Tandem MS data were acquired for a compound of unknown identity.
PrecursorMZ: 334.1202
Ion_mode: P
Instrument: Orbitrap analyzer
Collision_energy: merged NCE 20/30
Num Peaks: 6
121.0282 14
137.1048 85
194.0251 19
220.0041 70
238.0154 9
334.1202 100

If [M+Na]+ is correct, the neutral compound is 334.1202 - 22.9892 = 311.1310 Da.
The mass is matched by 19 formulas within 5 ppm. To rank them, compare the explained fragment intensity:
C14H21N3O3S +2.0 ppm, 95%
C12H15F2N7O +1.2 ppm, 89%
C14H19ClFN5 -1.0 ppm, 86%
C12H23F2N3S2 +2.7 ppm, 79%
C9H22ClN7OS +4.7 ppm, 60%
The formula C14H21N3O3S best accounts for the observed fragments, at +2.0 ppm and RDBE 6.
Fragment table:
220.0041 C8H7NNaO3S+, loss of C6H14N2
194.0251 C7H9NNaO2S+, loss of C7H12N2O
137.1048 C6H14N2Na+, loss of C8H7NO3S
Fragment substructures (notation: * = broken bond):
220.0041 *C(=O)NS(=O)(=O)c1ccc(C)cc1
194.0251 *NS(=O)(=O)c1ccc(C)cc1
137.1048 *NN1CCCCCC1
The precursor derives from tolazamide (C14H21N3O3S), SMILES Cc1ccc(S(=O)(=O)NC(=O)NN2CCCCCC2)cc1.
